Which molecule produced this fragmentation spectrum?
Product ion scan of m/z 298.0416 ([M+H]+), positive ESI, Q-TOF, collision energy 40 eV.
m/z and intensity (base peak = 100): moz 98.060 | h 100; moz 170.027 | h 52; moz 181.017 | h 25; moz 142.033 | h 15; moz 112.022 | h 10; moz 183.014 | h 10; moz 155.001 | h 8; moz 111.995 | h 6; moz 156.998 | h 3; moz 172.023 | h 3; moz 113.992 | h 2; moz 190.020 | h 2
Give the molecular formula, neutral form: C12H12ClN3O2S. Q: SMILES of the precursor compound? COCc1nc(C)c(C(=O)Nc2ncccc2Cl)s1.
